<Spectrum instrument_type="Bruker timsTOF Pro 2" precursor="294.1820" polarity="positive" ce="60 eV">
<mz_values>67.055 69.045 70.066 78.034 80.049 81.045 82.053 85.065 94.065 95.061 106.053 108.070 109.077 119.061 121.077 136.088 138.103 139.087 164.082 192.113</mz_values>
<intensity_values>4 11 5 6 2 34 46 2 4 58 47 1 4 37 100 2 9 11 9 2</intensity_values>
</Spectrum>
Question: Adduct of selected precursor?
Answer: [M+H]+
Question: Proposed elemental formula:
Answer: C15H23N3O3
Question: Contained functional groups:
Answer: amide; imidazole
Question: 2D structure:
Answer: O=C(CCOCC1CCCO1)NC1CCc2nccn2C1
Question: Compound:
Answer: N-{5H,6H,7H,8H-imidazo[1,2-a]pyridin-6-yl}-3-[(oxolan-2-yl)methoxy]propanamide
